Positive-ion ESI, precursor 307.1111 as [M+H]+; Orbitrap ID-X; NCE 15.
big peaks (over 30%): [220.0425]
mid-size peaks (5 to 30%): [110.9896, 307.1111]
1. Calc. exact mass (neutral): 306.1038
2. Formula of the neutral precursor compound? C15H18N2O3S
3. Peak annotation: 220.0425 C11H10NO2S+, 110.9896 C5H3OS+
4. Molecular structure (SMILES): O=C(NCC(c1ccco1)N1CCOCC1)c1ccsc1
